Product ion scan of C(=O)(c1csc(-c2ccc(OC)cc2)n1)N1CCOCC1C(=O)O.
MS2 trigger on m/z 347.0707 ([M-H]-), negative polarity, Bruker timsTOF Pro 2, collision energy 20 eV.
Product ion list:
234.0227 100
190.0329 53 <C10H8NOS->
303.0806 27 <C15H15N2O3S->
347.0705 27 <C16H15N2O5S->
288.0569 2 <C14H12N2O3S->
Ion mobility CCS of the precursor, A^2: 192.2
